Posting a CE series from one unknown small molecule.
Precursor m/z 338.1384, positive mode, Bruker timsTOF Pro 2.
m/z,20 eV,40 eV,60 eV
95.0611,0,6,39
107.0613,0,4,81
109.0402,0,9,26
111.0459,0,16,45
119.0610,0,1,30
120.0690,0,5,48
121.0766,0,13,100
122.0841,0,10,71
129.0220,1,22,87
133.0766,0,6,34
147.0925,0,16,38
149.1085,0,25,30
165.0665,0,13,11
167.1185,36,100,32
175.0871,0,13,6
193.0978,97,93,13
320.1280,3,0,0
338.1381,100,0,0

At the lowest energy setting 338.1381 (C15H21ClN5O2+) is the base peak; at the highest, 121.0766 (C7H9N2+) is.
Adduct: [M+H]+
Fragments: 193.0978 C10H13N2O2+, 175.0871 C10H11N2O+, 167.1185 C9H15N2O+, 165.0665 C8H9N2O2+, 147.0925 C9H11N2+, 133.0766 C8H9N2+, 129.0220 C5H6ClN2+, 122.0841 C7H10N2+
Formula: C15H20ClN5O2
Smiles: Cn1cc(Cl)c(CNC(=O)C2CCCOC2c2nccn2C)n1
Name: (2R,3R)-N-[(4-chloro-1-methyl-1H-pyrazol-3-yl)methyl]-2-(1-methyl-1H-imidazol-2-yl)oxane-3-carboxamide
